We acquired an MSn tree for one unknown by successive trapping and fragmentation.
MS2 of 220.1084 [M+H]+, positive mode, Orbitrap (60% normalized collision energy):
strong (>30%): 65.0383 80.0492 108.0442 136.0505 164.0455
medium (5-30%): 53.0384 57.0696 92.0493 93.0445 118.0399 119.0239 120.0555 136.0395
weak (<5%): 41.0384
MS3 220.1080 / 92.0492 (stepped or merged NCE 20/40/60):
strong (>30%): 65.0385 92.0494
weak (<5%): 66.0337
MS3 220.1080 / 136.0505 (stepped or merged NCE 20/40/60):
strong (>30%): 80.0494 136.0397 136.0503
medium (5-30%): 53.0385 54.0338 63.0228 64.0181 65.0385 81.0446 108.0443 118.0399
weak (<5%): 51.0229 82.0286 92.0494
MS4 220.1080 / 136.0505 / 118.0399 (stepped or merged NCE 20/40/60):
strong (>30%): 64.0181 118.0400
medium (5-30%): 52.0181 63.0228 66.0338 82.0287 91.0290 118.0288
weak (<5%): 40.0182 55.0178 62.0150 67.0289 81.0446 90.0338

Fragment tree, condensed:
C11H14N3O2+, minus C5H8O gives C6H6N3O+, minus H2O gives C6H4N3+
{"formula": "C11H13N3O2", "smiles": "CC(C)Cn1ncc2cc(C(=O)O)cnc21", "name": "1-(2-methylpropyl)-1H-pyrazolo[3,4-b]pyridine-5-carboxylic acid"}
